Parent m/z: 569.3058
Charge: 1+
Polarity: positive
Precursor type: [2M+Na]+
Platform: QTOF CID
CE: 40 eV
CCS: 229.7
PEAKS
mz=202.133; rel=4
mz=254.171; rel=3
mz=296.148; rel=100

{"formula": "C14H19N5O", "fragments": "296.148 C14H19N5NaO+, 202.133 C10H17N3Na+", "rdbe": "8", "smiles": "Cc1cc(C)n(C2CCCN(C(=O)c3cc[nH]n3)C2)n1", "name": "3-(3,5-dimethyl-1H-pyrazol-1-yl)-1-(1H-pyrazole-3-carbonyl)piperidine"}
